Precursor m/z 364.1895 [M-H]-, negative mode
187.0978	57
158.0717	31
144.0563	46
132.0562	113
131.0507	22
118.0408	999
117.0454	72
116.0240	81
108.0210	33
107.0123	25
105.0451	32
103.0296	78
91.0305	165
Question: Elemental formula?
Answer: C19H23N7O
Question: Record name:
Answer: 4-(5-cyanopyridin-2-yl)-N-[1-(1-cyclopropylethyl)-1H-pyrazol-4-yl]piperazine-1-carboxamide
Question: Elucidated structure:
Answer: CC(C1CC1)n1cc(NC(=O)N2CCN(c3ccc(C#N)cn3)CC2)cn1
Question: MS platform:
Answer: Bruker timsTOF Pro 2
Question: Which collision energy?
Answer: 60 eV
Question: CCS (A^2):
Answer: 203.2
